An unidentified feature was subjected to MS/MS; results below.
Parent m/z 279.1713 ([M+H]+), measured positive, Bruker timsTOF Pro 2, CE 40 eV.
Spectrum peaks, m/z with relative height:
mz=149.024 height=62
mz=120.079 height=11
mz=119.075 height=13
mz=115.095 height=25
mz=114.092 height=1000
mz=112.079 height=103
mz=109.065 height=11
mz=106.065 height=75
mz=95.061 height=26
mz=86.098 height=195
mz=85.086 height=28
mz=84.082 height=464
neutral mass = 278.1630
precursor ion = C15H23N2O3+
formula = C15H22N2O3
smiles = CCN1CCOC(C(=O)Nc2ccc(CCO)cc2)C1
